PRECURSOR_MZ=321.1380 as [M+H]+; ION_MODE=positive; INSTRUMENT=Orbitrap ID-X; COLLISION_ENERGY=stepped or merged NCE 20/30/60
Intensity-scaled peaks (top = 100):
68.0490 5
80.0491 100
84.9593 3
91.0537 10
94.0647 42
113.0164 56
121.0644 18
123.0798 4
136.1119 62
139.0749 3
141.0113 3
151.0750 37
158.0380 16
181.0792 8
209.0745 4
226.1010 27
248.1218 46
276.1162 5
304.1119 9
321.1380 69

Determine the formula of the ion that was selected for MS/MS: C15H21N4O2S+. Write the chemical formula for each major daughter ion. 136.1119 C9H14N+, 113.0164 C4H5N2S+, 80.0491 C5H6N+. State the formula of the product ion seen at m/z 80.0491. C5H6N+. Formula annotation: C15H20N4O2S. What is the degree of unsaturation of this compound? 8. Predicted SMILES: c1cccn1C(CC(C)C)C(=O)Nc1nc(CC(N)=O)cs1.
